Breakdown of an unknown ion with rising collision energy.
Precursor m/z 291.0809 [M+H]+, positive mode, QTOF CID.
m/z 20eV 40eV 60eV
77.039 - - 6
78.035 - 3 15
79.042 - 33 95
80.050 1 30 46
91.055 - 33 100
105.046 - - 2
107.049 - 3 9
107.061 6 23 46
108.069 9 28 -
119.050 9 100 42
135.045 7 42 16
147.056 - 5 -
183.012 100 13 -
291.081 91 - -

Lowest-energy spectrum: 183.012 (C8H7O3S+) on top. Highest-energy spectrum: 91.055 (C7H7+) on top.
Fragments	183.012 C8H7O3S+, 119.050 C8H7O+, 108.069 C6H8N2+, 107.061 C6H7N2+, 91.055 C7H7+, 80.050 C5H6N+, 79.042 C5H5N+, 78.035 C5H4N+
Formula	C14H14N2O3S
Smiles	c1cc2c(cc1S(=O)(=O)N(C)c1ccccn1)CCO2
